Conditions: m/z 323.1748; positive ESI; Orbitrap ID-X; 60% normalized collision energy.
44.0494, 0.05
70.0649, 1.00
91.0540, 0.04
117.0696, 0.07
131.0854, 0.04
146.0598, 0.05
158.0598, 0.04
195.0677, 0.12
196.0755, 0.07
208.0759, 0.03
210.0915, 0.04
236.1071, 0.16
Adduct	[M+H]+
Formula	C20H22N2O2
Diagnostic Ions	70.0649 = pyrrolinium (proline/pyrrolidine immonium)
Np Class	Alkaloids / Tryptophan alkaloids / Corynanthe type
Smiles	C=CC12CN(C)C3C4COC(CC41)C1(C(=O)Nc4ccccc41)C32
Name	Gelsemine
